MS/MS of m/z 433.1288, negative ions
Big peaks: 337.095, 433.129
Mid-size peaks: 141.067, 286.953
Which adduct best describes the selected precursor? [M+Cl]-. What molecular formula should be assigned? C19H27ClN2O5. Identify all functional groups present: ester, amide, methoxy, carbamate, benzene ring, aryl chloride. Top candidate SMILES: COC(=O)CC(NC(=O)C(NC(=O)OC(C)C)C(C)C)c1ccc(Cl)cc1. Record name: (S,S)-Valifenalate. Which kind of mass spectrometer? Orbitrap ID-X. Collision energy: 15% (normalized).
